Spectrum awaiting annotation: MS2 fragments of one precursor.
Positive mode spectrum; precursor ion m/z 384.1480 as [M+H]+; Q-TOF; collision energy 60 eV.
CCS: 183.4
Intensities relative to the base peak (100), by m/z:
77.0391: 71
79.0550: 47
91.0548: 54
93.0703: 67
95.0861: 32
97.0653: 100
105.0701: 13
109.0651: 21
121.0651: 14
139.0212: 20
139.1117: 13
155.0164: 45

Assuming [M+H]+, what neutral mass results? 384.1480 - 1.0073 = 383.1407 Da.
98 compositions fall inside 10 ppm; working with C18H25NO6S (+1.2 ppm; RDBE 7).
The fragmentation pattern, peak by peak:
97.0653 C6H9O+, loss of C12H17NO5S
93.0703 C7H9+, loss of C11H17NO6S
91.0548 C7H7+, loss of C11H19NO6S; benzyl/tropylium
79.0550 C6H7+, loss of C12H19NO6S
77.0391 C6H5+, loss of C12H21NO6S; phenyl
The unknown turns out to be 2-[2-({8,8-dimethyl-2-oxabicyclo[4.2.0]octan-7-yl}sulfamoyl)-5-methoxyphenyl]acetic acid; its formula is C18H25NO6S and its SMILES is c1(CC(=O)O)cc(OC)ccc1S(=O)(=O)NC1C2CCCOC2C1(C)C.
